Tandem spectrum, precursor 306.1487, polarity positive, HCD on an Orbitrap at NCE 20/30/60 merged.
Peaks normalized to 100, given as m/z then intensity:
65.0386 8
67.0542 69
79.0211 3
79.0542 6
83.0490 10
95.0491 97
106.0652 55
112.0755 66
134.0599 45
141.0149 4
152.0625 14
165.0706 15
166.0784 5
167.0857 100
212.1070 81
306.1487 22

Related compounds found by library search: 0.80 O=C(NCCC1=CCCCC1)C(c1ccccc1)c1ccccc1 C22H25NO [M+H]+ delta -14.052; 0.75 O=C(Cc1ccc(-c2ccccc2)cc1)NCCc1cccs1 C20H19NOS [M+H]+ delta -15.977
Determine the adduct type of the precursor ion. [M+H]+
Neutral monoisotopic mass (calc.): 305.1416
Candidate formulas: C20H19NO2 (-0.5 ppm), C10H17F2N7O2 (+0.8 ppm), C15H20ClN5 (+2.3 ppm), C7H18F3N7O3 (-2.9 ppm), C14H25Cl2N3 (-3.7 ppm); 15 CHNOPSFCl formulas within 5 ppm
What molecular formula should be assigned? C20H19NO2
Which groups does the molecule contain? amide; benzene ring; furan
SMILES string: O=C(NCCc1ccoc1)C(c1ccccc1)c1ccccc1
